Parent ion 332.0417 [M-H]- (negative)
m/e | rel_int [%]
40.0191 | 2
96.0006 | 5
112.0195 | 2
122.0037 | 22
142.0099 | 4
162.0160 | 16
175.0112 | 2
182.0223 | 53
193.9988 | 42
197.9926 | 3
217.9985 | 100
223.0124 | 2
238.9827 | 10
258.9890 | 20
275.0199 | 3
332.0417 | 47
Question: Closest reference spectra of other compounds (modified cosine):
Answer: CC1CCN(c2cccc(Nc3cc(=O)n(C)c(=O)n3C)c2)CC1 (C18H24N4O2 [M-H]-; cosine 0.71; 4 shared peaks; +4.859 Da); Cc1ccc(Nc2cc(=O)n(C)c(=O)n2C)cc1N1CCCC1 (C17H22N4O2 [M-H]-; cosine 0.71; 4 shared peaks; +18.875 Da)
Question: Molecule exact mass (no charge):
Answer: 333.0492
Question: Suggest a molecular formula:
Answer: C13H11ClF3N3O2
Question: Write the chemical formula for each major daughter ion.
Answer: 193.9988 C7H4ClF3N-
Question: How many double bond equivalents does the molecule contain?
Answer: 8
Question: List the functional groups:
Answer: aniline nitrogen, benzene ring, pyrimidine, trifluoromethyl, aryl chloride
Question: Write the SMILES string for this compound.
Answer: c1(Nc2cc(=O)n(C)c(=O)n2C)ccc(Cl)c(C(F)(F)F)c1
Question: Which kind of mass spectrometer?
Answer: Orbitrap ID-X, MSn scans merged into one pseudo-MS2
Question: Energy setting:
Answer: stepped or merged NCE 20/40/45/60
